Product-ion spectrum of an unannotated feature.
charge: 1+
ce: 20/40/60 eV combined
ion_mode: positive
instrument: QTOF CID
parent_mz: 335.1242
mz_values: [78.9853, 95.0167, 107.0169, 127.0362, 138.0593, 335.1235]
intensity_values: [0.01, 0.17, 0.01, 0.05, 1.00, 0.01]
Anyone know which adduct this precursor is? [M+H]+. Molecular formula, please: C14H20F2N2O3S. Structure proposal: CC(CNC(=O)N(C)CCS(C)(=O)=O)c1ccc(F)c(F)c1.
